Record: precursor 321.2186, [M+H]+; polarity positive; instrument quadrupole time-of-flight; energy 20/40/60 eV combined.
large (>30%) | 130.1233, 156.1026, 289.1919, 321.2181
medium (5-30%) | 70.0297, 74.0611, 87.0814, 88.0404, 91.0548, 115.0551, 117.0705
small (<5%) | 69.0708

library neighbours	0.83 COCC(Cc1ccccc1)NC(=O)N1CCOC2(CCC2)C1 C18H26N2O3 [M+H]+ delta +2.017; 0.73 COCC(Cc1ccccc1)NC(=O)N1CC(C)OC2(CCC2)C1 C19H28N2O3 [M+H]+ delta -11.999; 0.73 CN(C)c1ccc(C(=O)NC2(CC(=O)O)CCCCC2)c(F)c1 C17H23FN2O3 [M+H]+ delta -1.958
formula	C18H28N2O3
precursor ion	C18H29N2O3+
fragments	289.1919 C17H25N2O2+, 156.1026 C8H14NO2+, 130.1233 C7H16NO+, 117.0705 C9H9+, 70.0297 C3H4NO+
rdbe	6
smiles	COCC(Cc1ccccc1)NC(=O)N1CCOC(C(C)C)C1
